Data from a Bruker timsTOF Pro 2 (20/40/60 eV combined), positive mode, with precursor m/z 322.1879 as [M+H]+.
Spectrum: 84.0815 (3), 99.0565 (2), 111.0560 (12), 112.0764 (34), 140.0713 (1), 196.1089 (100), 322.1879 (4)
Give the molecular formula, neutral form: C15H23N5O3
Output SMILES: Cc1nnc(C2CN(Cc3nc(CC(C)C)no3)CC(C)O2)o1
